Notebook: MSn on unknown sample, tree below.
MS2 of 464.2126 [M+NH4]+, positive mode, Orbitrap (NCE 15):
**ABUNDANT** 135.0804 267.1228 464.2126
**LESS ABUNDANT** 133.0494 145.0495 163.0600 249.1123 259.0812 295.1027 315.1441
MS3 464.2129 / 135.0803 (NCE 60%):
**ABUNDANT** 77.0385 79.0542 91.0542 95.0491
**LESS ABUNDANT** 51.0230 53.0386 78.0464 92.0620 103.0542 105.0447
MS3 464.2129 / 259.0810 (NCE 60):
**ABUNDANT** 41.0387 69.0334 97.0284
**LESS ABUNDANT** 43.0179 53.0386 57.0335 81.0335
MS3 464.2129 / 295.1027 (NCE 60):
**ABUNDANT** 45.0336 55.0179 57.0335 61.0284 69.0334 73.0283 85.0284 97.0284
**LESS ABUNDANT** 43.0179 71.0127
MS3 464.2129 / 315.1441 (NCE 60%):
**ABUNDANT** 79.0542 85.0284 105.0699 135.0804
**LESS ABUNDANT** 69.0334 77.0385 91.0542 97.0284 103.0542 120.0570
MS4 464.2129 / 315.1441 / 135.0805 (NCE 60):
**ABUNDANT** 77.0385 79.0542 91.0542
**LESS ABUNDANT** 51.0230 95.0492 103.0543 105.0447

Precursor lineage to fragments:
C20H34NO11+, minus C11H23NO10 gives C9H11O+
C20H34NO11+, minus C9H19NO4 gives C11H15O7+
C20H34NO11+, minus C9H15NO2 gives C11H19O9+
C20H34NO11+, minus C5H11NO4 gives C15H23O7+, minus C6H12O6 gives C9H11O+
1. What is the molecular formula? C20H30O11
2. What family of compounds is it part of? Carbohydrates and carbohydrate conjugates
3. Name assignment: 2-(4-methoxyphenyl)ethyl 6-O-a-L-arabinopyranosyl-b-D-glucopyranoside
4. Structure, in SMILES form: COc1ccc(CCOC2OC(COC3OCC(O)C(O)C3O)C(O)C(O)C2O)cc1
